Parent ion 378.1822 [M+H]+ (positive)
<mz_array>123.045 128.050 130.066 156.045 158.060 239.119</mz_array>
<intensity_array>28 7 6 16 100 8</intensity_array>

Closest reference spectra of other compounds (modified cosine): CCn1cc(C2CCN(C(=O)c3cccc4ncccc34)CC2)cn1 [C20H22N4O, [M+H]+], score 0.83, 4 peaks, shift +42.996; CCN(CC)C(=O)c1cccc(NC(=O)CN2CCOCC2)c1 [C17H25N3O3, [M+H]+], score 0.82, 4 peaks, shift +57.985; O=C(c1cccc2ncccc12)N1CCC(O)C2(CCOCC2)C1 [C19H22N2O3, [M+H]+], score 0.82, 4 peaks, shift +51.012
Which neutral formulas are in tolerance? C22H23N3O3 (+2.6 ppm), C12H29F2N5O2S2 (+4.9 ppm), C10H29FN7O3PS (-6.6 ppm); 70 CHNOPSFCl formulas within 10 ppm
Chemical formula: C22H23N3O3
Structural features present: amide; benzene ring; pyridine; piperidine; furan
2D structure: Cc1cc(C(=O)NC2CCN(C(=O)c3cccc4ncccc34)CC2)c(C)o1
Identity: 2,5-dimethyl-N-[1-(quinoline-5-carbonyl)piperidin-4-yl]furan-3-carboxamide
MS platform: Bruker timsTOF Pro 2
Which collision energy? 40 eV
Collision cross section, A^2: 196.9
